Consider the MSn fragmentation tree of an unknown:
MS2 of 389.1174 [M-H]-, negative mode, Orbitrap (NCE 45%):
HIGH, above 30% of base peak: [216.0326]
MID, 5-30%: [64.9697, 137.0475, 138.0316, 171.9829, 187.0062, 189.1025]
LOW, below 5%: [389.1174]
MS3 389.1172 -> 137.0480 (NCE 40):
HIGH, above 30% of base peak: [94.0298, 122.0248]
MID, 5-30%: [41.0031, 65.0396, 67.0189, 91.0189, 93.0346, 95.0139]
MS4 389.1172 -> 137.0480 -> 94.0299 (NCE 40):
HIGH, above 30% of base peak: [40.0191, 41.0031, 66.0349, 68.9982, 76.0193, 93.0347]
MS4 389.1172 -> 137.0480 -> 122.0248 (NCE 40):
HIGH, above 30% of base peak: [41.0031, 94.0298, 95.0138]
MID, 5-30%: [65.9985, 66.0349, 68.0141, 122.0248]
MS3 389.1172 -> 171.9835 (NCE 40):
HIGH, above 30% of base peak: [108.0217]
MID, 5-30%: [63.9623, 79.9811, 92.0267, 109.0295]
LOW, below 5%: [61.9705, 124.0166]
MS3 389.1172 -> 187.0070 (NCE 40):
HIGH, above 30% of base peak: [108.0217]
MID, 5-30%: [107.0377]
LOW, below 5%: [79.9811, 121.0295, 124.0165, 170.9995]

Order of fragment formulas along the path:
C19H21N2O5S- -(C12H14N2O)-> C7H7O4S-
Candidate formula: C19H22N2O5S. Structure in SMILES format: S(=O)(=O)(NCC1CC(=O)N(c2ccccc2)C1)c1cc(OC)ccc1OC.
